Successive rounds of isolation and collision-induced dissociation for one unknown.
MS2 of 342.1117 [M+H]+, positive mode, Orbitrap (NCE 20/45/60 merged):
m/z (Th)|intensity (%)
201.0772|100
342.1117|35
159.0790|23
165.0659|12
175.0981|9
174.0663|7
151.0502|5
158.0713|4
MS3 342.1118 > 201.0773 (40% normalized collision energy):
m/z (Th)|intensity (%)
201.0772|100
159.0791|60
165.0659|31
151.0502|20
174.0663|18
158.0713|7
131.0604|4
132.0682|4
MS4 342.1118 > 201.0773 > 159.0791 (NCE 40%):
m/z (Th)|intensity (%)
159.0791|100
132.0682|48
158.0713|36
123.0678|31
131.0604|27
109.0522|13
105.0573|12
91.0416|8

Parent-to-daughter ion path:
C17H17ClN5O+ -(C7H8ClN)-> C10H9N4O+ -(CNO)-> C9H9N3+
formula	C17H16ClN5O
smiles	O=C(NCc1cccc(Cl)c1)NCc1ccnc(-n2ccnc2)c1
